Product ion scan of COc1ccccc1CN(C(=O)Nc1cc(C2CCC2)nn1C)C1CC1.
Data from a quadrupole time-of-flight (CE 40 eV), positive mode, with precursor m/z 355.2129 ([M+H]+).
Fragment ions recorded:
91.055 12; 93.071 2; 121.066 25; 150.067 100; 178.099 90
